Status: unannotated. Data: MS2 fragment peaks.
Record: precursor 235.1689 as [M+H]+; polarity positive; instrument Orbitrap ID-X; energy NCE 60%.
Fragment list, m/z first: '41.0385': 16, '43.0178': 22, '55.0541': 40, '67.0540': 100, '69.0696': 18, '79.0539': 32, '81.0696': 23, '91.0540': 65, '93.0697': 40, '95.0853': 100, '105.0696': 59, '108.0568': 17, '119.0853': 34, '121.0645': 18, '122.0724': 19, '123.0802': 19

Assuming [M+H]+, subtracting the adduct gives 235.1689 - 1.0073 = 234.1616 Da for the neutral.
5 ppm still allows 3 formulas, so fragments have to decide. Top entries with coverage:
C15H22O2 -1.5 ppm, 100%
C10H23ClN4 +2.1 ppm, 12%
C8H22N6S -4.5 ppm, 48%
m/z 119.0853 is explained by C15H22O2 as C9H11+; no subformula of C8H22N6S matches it.
Fragment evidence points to C15H22O2; deviation -1.5 ppm, 5 rings plus double bonds.
Assigned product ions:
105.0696 C8H9+, loss of C7H14O2
95.0853 C7H11+, loss of C8H12O2
93.0697 C7H9+, loss of C8H14O2
91.0540 C7H7+, loss of C8H16O2
67.0540 C5H7+, loss of C10H16O2
Classify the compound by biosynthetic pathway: Terpenoids; Sesquiterpenoids
Has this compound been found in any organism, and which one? Petasites pyrenaicus, Petasites hybridus, Petasites fragrans, among others
It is Isopetasol, C15H22O2; SMILES string CC(C)=C1CC2(C)C(=CC1=O)CCC(O)C2C.
